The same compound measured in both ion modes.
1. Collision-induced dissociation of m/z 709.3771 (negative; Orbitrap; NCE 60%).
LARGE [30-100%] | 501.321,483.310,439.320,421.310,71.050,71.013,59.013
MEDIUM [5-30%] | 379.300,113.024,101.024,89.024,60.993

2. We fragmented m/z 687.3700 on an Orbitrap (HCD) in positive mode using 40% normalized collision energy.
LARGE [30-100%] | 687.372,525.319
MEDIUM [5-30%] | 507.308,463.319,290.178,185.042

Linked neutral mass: 664.3789 from 709.3771 as [M+HCOO]-, 664.3808 from 687.3700 as [M+Na]+
{"formula": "C36H56O11", "fragments": "from the [M+Na]+ precursor, 525.319 C30H46NaO6+, 507.308 C30H44NaO5+, 463.319 C29H44NaO3+, 185.042 C6H10NaO5+", "name": "Ilexsaponin A1", "smiles": "CC1CCC2(C(=O)OC3OC(CO)C(O)C(O)C3O)CCC3(C)C(=CCC4C5(C)CCC(O)C(C)(C(=O)O)C5CCC43C)C2C1(C)O"}
